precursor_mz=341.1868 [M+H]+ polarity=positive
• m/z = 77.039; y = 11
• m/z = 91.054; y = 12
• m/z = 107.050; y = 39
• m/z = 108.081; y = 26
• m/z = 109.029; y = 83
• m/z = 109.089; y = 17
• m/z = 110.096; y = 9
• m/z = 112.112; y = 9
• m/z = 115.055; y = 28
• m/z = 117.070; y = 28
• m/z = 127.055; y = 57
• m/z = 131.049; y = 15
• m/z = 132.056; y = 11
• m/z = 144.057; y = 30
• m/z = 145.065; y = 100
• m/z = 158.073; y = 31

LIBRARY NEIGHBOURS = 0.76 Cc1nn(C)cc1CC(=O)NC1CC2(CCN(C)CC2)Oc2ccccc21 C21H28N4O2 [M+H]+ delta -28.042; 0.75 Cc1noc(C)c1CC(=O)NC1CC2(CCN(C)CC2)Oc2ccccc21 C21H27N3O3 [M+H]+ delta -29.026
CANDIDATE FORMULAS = C17H31ClF2S (-2.3 ppm), C20H24N2O3 (+2.4 ppm), C10H22F6N6 (-4.4 ppm), C15H30F2N2S2 (-6.8 ppm), C15H22F2N6O (-8.2 ppm); 41 CHNOPSFCl formulas within 10 ppm
FORMULA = C20H24N2O3
SMILES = Cc1ccc(C(=O)NC2CC3(CCN(C)CC3)Oc3ccccc32)o1
INSTRUMENT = Bruker timsTOF Pro 2
COLLISION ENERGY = 60 eV
CCS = 181.4
